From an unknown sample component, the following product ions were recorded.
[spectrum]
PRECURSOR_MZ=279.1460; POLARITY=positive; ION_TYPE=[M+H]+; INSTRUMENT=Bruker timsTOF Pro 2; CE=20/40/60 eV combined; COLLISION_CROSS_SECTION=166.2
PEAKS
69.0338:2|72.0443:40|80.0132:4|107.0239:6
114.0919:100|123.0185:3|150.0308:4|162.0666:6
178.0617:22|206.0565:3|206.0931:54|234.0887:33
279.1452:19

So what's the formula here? C13H18N4O3
Which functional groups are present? amide; nitrile; pyrimidine
Annotated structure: CCn1cc(C#N)c(=O)n(CCCC(=O)N(C)C)c1=O
Name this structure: 4-(5-cyano-3-ethyl-2,6-dioxo-1,2,3,6-tetrahydropyrimidin-1-yl)-N,N-dimethylbutanamide
